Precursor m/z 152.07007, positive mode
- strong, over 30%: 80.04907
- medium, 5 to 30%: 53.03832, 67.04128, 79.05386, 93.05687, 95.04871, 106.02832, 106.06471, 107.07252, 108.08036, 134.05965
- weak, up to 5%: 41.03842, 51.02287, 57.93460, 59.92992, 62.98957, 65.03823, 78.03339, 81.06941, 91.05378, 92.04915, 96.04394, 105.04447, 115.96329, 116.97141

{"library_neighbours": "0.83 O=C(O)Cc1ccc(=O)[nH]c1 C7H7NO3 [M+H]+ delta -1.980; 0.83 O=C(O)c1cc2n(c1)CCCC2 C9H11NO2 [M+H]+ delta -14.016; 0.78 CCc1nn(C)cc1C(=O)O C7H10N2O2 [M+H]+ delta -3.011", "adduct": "[M+H]+", "formula": "C8H9NO2", "fragments": "107.07252 C7H9N+; 106.06471 C7H8N+; 80.04907 C5H6N+", "neutral_losses": "CH2O2 (formic acid (or H2O + CO)) to 106.06471", "smiles": "c1(C(=O)O)cc2n(c1)CCC2", "instrument": "Orbitrap ID-X", "collision_energy": "60% (normalized)"}
